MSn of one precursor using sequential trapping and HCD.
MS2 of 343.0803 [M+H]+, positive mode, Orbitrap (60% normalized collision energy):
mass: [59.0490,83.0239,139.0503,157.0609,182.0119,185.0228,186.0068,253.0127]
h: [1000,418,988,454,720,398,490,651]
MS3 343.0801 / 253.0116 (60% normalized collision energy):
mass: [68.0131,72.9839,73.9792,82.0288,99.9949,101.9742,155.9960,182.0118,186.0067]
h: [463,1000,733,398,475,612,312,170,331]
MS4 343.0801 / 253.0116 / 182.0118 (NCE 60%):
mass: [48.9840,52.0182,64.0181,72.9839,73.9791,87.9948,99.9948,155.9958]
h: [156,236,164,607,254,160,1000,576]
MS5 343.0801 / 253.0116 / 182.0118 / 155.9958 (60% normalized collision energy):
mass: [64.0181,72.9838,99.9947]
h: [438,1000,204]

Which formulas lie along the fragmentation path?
C13H16ClN4O5+, minus C4H10O2 gives C9H6ClN4O3+
{"formula": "C13H15ClN4O5", "smiles": "COCCOc1cnn(-c2nc(OC)cc(OC)n2)c(=O)c1Cl"}
